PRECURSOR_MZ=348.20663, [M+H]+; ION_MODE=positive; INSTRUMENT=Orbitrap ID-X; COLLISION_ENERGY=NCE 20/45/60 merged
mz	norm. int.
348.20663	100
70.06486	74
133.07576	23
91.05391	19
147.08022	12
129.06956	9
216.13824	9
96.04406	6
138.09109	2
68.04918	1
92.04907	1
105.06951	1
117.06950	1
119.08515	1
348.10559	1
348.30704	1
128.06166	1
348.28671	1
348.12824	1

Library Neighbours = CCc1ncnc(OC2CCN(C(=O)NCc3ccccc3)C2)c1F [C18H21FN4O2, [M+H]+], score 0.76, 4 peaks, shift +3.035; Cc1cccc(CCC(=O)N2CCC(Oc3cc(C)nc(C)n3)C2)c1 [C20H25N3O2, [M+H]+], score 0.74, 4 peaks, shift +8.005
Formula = C22H25N3O
Smiles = C1(n2c(C)nc3ccccc32)CCN(C(=O)CCCc2ccccc2)C1
